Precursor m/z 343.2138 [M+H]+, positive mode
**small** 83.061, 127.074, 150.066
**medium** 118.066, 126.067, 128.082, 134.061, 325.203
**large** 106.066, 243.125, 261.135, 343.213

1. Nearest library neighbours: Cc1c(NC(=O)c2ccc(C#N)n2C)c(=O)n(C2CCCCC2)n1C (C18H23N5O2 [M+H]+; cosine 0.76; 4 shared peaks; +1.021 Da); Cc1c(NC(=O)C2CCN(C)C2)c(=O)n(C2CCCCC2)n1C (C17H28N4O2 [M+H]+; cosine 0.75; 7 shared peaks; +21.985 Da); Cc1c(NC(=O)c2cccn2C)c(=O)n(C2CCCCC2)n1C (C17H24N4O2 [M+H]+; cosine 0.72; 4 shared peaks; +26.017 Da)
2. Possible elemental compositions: C10H28FN8O2P (+2.4 ppm), C18H31ClN2O2 (-2.6 ppm), C19H26N4O2 (+2.8 ppm), C14H26F4N4O (+6.6 ppm), C12H31FN6S2 (+8.6 ppm); 33 CHNOPSFCl formulas within 10 ppm
3. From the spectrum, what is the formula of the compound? C19H26N4O2
4. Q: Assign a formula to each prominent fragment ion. 325.203 C19H25N4O+; 261.135 C13H17N4O2+; 243.125 C13H15N4O+; 134.061 C8H8NO+; 128.082 C5H10N3O+; 126.067 C5H8N3O+; 118.066 C8H8N+; 106.066 C7H8N+
5. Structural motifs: amide, pyridine, pyrazole
6. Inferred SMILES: n1ccc(CCC(=O)Nc2c(C)n(C)n(C3CCCCC3)c2=O)cc1
7. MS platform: Bruker timsTOF Pro 2
8. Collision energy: stepped 20/40/60 eV
9. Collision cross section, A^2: 182.0
